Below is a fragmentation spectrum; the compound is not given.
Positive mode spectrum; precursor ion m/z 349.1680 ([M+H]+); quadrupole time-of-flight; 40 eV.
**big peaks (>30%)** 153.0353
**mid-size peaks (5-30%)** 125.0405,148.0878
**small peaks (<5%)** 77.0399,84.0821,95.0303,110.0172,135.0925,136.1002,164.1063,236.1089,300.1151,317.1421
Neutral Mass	348.1598
Precursor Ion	C17H22FN4O3+
Fragments	300.1151 C16H15FN3O2+; 153.0353 C8H6FO2+; 125.0405 C7H6FO+
Diagnostic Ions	84.0821 = tetrahydropyridinium (piperidine type)
Formula	C17H21FN4O3
Rdbe	9
Groups	amide; methoxy; benzene ring; piperidine; aryl fluoride
Smiles	Fc1c(OC)cccc1C(=O)N1CCCCC1c1nc(COC)n[nH]1
